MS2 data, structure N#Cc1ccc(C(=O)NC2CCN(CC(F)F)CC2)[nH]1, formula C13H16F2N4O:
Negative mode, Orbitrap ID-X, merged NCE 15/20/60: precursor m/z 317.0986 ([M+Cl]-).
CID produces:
strong (>30%): 91.0302 [C5H3N2-] 281.1219 [C13H15F2N4O-]
medium (5-30%): 50.0034 [C3N-]
weak (<5%): 64.0192 [C4H2N-]
